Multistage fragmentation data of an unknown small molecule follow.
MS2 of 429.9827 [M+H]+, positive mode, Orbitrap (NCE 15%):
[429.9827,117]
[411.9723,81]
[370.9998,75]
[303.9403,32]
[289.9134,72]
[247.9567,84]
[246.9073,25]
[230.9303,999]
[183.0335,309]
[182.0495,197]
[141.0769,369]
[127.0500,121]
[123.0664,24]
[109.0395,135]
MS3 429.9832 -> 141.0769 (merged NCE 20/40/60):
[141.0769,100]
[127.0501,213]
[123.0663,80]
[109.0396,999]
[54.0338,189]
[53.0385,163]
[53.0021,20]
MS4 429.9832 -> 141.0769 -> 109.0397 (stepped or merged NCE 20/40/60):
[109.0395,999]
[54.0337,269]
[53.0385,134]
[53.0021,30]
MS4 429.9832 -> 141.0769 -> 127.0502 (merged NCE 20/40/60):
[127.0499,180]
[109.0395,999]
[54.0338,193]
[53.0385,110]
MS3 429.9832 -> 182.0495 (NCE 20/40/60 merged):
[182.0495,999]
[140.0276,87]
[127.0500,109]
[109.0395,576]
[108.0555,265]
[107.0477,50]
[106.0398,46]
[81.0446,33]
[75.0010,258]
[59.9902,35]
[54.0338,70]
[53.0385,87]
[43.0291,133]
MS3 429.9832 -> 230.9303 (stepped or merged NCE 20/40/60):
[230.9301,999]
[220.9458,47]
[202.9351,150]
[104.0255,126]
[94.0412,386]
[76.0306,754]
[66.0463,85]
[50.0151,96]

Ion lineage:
C13H13IN5O2S+ -(C8H4INOS)-> C5H9N4O+ -(H4N2)-> C5H5N2O+
C13H13IN5O2S+ -(C7H5IO2)-> C6H8N5S+
C13H13IN5O2S+ -(C6H9N5OS)-> C7H4IO+
- Chemical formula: C13H12IN5O2S
- Structure, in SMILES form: Cc1cc(C(=O)NNC(=S)NC(=O)c2ccccc2I)n[nH]1
- Name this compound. 2-iodo-N-({2-[(3-methyl-1H-pyrazol-5-yl)carbonyl]hydrazino}carbothioyl)benzamide
